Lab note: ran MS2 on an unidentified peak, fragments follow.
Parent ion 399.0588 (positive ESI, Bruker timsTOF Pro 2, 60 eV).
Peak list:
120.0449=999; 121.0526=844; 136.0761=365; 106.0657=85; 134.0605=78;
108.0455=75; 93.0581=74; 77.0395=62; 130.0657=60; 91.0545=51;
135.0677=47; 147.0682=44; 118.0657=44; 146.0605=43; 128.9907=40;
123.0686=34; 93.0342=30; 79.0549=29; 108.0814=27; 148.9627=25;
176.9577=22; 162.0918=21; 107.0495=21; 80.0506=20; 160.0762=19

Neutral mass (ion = [M+H]+): 399.0588 - 1.0073 = 398.0515 Da.
Elemental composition C17H16ClFN2O4S (+3.0 ppm, RDBE 10), picked from 247 formulas within 10 ppm.
Fragment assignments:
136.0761 C8H10NO+, loss of C9H7ClFNO3S
134.0605 C8H8NO+, loss of C9H9ClFNO3S
130.0657 C9H8N+, loss of C8H9ClFNO4S
120.0449 C7H6NO+, loss of C10H11ClFNO3S
106.0657 C7H8N+, loss of C10H9ClFNO4S
Match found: C17H16ClFN2O4S / c1(F)ccc(Cl)cc1S(=O)(=O)NC1CCN(c2ccccc2OC)C1=O
